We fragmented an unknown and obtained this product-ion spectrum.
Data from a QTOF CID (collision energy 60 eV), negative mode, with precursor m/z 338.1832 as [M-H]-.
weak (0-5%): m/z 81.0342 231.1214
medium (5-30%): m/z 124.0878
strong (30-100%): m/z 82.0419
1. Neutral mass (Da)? 339.1907
2. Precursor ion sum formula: C15H24N5O4-
3. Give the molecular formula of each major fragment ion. 124.0878 C6H10N3-, 82.0419 C3H4N3-
4. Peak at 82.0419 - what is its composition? C3H4N3-
5. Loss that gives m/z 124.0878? C9H14N2O4
6. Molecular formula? C15H25N5O4
7. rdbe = 6
8. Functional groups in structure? carboxylic acid, alcohol, tertiary amine, pyrrolidine, pyrazole
9. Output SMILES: CCCn1[nH]ccc1=NC(=O)CN1CC(O)C(N(C)CC(=O)O)C1
